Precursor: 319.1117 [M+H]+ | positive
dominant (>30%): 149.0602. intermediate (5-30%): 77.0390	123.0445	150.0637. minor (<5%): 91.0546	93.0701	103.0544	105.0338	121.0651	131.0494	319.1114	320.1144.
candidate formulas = C8H20ClFN6O2S (+1.0 ppm), C13H19FN2O4S (-1.7 ppm), C16H18N2O3S (+1.9 ppm), C14H15FN6S (-5.9 ppm), C18H19ClO3 (+6.8 ppm); 64 CHNOPSFCl formulas within 10 ppm
formula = C16H18N2O3S
fragments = 149.0602 C9H9O2+, 123.0445 C7H7O2+, 121.0651 C8H9O+, 105.0338 C7H5O+, 77.0390 C6H5+
rdbe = 9
smiles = c1csc(C2CN(Cc3ccc4c(c3)OCCO4)CCO2)n1
name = 4-[(2,3-dihydro-1,4-benzodioxin-6-yl)methyl]-2-(1,3-thiazol-2-yl)morpholine
instrument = Bruker timsTOF Pro 2
collision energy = stepped 20/40/60 eV
ccs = 170.6
